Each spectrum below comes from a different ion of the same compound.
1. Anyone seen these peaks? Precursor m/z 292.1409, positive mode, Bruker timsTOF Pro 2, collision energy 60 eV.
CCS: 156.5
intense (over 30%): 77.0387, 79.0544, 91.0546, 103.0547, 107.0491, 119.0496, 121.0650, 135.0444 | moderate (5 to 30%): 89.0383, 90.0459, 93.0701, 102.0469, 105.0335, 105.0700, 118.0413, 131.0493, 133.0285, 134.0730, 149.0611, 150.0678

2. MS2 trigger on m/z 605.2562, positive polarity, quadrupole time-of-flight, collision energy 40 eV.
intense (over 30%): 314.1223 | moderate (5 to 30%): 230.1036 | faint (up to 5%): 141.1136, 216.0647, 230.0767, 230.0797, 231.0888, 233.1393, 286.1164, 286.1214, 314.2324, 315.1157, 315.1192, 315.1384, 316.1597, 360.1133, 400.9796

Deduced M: 291.1336 from 292.1409 as [M+H]+, 291.1335 from 605.2562 as [2M+Na]+.
Formula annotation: C13H17N5O3. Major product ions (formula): from the [2M+Na]+ precursor, 314.1223 C13H17N5NaO3+; 230.1036 C11H12N5O+. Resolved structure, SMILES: COc1ccc(CCNC(=O)Cn2cnnn2)cc1OC. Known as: N-[2-(3,4-dimethoxyphenyl)ethyl]-2-(1H-1,2,3,4-tetrazol-1-yl)acetamide.
